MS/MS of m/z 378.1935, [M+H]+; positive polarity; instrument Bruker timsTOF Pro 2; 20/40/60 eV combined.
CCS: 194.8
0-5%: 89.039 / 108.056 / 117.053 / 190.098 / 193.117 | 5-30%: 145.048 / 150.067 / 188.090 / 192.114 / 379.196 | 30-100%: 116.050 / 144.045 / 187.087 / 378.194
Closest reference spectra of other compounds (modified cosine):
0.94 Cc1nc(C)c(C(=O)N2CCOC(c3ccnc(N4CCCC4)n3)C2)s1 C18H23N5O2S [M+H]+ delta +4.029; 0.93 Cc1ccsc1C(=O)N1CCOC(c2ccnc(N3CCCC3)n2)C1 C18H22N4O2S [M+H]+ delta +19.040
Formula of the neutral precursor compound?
C21H23N5O2
Rings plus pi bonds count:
13
Output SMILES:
O=C(c1ccc2[nH]ccc2c1)N1CCOC(c2ccnc(N3CCCC3)n2)C1
